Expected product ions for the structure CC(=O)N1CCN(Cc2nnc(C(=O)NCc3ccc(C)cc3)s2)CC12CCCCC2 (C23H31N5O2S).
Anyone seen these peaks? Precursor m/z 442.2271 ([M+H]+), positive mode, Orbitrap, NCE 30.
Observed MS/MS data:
mz,intensity,formula
86.060,100,C4H8NO+
95.086,3,C7H11+
105.070,11,C8H9+
115.087,48,C5H11N2O+
124.112,29,C8H14N+
167.154,59,C10H19N2+
180.138,3,C11H18NO+
196.157,4,C11H20N2O+
209.165,74,C12H21N2O+
234.070,3,C11H12N3OS+
331.122,11,C16H19N4O2S+
